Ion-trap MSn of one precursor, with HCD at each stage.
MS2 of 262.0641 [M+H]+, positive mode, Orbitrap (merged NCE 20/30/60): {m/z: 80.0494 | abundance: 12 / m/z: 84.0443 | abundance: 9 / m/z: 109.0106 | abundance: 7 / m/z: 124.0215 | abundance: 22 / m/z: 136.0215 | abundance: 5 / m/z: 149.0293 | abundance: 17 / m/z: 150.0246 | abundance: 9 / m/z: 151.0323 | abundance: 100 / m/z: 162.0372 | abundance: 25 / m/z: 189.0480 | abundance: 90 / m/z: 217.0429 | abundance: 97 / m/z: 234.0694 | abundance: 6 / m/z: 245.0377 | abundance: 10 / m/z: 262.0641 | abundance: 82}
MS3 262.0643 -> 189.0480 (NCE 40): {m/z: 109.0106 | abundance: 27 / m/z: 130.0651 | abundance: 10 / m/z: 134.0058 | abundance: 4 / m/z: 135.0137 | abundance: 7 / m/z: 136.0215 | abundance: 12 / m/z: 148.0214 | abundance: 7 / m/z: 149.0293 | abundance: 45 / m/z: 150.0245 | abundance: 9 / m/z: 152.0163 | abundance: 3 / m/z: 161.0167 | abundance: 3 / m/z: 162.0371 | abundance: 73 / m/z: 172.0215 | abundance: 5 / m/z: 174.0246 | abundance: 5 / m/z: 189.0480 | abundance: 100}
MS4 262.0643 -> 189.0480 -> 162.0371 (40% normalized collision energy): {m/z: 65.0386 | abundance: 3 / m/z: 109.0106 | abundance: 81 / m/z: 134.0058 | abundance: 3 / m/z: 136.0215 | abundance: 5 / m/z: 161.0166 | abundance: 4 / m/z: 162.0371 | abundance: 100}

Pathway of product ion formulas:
C12H12N3O2S+ -(C2H3NO2)-> C10H9N2S+ -(CHN)-> C9H8NS+
{"formula": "C12H11N3O2S", "smiles": "O=C1NC(=O)CCC1Nc1nc2ccccc2s1"}
